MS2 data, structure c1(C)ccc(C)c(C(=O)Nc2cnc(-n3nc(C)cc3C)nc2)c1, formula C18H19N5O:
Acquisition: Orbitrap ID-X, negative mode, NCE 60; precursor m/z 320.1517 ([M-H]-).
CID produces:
  188.093 | 100
  41.998 | 40
  95.061 | 26
  120.056 | 22
  173.070 | 20
  147.067 | 15
  275.129 | 12
  320.151 | 10
  214.072 | 10
  173.046 | 9
  189.077 | 7
